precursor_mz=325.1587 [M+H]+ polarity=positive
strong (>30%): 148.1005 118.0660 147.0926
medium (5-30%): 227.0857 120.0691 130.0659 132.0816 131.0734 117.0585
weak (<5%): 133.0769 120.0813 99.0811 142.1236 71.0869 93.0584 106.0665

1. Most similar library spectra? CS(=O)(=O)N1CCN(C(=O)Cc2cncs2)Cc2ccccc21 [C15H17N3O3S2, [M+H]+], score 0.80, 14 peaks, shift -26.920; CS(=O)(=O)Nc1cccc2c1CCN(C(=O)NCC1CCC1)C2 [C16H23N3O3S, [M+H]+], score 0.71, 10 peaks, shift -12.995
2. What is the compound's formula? C16H24N2O3S
3. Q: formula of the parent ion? C16H25N2O3S+
4. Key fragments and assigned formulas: 227.0857 C10H15N2O2S+, 148.1005 C9H12N2+, 147.0926 C9H11N2+, 132.0816 C9H10N+, 131.0734 C9H9N+, 130.0659 C9H8N+, 118.0660 C8H8N+, 117.0585 C8H7N+
5. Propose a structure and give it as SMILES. CCC(C)CC(=O)N1CCN(S(C)(=O)=O)c2ccccc2C1
6. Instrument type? Bruker timsTOF Pro 2
7. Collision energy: 40 eV
8. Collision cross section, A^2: 170.8
